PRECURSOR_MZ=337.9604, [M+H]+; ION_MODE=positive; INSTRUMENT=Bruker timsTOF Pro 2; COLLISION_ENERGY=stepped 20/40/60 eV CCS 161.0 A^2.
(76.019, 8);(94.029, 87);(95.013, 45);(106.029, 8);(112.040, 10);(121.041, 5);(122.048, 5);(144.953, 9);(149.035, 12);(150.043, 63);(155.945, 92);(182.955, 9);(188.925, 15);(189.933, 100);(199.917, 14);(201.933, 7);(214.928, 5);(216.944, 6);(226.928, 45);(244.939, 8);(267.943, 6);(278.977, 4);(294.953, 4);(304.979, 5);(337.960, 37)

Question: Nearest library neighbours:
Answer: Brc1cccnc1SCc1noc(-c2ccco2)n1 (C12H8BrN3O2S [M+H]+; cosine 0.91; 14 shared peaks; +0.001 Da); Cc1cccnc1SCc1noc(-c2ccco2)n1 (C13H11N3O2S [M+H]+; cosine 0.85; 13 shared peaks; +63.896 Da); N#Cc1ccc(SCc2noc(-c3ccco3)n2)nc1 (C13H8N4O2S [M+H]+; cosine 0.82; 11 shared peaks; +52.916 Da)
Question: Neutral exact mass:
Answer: 336.9521
Question: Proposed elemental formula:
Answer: C12H8BrN3O2S
Question: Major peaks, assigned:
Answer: 189.933 C5H5BrNS+; 155.945 C5H3BrN+; 150.043 C7H6N2O2+
Question: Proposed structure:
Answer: Brc1ccc(SCc2noc(-c3ccco3)n2)nc1
